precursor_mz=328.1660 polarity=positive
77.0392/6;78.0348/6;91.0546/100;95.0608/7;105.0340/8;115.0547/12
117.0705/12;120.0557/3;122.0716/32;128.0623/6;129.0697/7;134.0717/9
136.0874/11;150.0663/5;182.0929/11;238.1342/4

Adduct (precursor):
[M+H]+
Monoisotopic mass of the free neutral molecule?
327.1583
Candidate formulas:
C11H27ClN5O2P (-1.1 ppm), C18H21N3O3 (+1.3 ppm), C16H18FN7 (-6.3 ppm); 36 CHNOPSFCl formulas within 10 ppm
Molecular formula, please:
C18H21N3O3
Write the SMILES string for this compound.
COC(=O)C1CCn2c(nnc2C2OCCC2c2ccccc2)C1
MS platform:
Bruker timsTOF Pro 2
Which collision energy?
60 eV
Collision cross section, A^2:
171.7
